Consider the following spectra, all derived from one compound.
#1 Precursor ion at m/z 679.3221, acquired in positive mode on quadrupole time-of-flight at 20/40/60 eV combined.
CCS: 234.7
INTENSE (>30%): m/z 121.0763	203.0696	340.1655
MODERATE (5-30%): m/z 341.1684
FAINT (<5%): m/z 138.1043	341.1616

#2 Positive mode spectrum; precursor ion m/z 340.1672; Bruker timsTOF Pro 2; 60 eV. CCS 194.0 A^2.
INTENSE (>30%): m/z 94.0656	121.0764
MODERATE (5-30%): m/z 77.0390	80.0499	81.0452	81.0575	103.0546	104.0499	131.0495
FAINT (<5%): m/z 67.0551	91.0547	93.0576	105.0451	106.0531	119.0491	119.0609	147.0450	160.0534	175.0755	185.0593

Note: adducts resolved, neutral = 339.1574 from 679.3221 as [2M+H]+, 339.1599 from 340.1672 as [M+H]+.
{"formula": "C19H21N3O3", "fragments": "from the [M+H]+ precursor, 131.0495 C9H7O+, 121.0764 C7H9N2+, 94.0656 C6H8N+, 81.0452 C4H5N2+, 77.0390 C6H5+", "smiles": "O=C(NC1CCc2cn[nH]c2C1)C1CC1c1ccc2c(c1)OCCO2"}
